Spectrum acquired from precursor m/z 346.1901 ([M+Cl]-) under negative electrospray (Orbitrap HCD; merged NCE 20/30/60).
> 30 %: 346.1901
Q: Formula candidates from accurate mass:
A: C16H29N3O3 (-0.6 ppm), C10H30N7O2P (+2.7 ppm), C9H29N9OS (-2.8 ppm), C9H26FN9O2 (+4.3 ppm); 7 CHNOPSFCl formulas within 5 ppm
Q: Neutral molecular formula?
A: C16H29N3O3
Q: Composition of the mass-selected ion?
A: C16H29ClN3O3-
Q: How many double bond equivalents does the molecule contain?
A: 4
